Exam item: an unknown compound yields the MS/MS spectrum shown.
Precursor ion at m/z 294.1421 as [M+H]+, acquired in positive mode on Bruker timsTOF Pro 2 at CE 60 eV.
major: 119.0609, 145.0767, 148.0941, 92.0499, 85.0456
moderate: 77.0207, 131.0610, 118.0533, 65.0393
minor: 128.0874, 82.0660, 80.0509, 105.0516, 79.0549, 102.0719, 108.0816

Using [M+H]+, the arithmetic 294.1421 - 1.0073 gives 293.1348 Da for M.
Mass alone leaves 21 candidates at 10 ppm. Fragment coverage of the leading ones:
C15H17F2N3O +2.9 ppm, 92%
C18H16FN3 +6.8 ppm, 79%
C8H14F3N9 +8.2 ppm, 85%
The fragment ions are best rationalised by C15H17F2N3O (delta +2.9 ppm, RDBE 8).
Explaining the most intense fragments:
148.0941 C7H12F2N+, loss of C8H6N2O
128.0874 C7H11FN+, loss of C8H7FN2O
119.0609 C7H7N2+, loss of C8H11F2NO
105.0516 C5H7F2+, loss of C10H11N3O
102.0719 C5H9FN+, loss of C10H9FN2O
92.0499 C6H6N+, loss of C9H12F2N2O
85.0456 C5H6F+, loss of C10H12FN3O
82.0660 C5H8N+, loss of C10H10F2N2O
77.0207 C3H3F2+, loss of C12H15N3O
Observed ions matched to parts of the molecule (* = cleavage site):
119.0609 *n1cnc2ccccc21
105.0516 *CC(C*)CC(F)F
77.0207 *C(*)CC(F)F
Output: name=2-(1H-1,3-benzodiazol-1-yl)-1-[3-(2,2-difluoroethyl)azetidin-1-yl]propan-1-one; formula=C15H17F2N3O; smiles=CC(C(=O)N1CC(CC(F)F)C1)n1cnc2ccccc21
